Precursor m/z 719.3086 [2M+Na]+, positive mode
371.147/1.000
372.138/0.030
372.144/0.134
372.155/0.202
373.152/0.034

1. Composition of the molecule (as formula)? C20H20N4O2
2. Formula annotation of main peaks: 371.147 C20H20N4NaO2+
3. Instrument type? Bruker timsTOF Pro 2
4. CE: 60 eV
5. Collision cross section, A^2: 266.6
